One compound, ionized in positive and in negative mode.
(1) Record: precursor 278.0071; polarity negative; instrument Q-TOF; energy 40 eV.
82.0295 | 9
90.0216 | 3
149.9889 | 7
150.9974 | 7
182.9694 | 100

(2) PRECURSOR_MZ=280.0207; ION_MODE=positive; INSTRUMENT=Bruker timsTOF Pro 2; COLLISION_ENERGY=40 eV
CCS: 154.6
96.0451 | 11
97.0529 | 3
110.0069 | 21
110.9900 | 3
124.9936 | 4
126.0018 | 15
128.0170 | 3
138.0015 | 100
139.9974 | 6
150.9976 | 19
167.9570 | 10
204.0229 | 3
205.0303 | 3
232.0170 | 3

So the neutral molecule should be 279.0144 from 278.0071 as [M-H]-; 279.0134 from 280.0207 as [M+H]+.
formula	C11H9N3O2S2
fragments	from the [M+H]+ precursor, 167.9570 C6H2NOS2+, 150.9976 C6H3N2OS+, 126.0018 C5H4NOS+, 110.0069 C5H4NS+, 96.0451 C5H6NO+
smiles	Cc1cc(CSc2nc3sccc3c(=O)[nH]2)no1
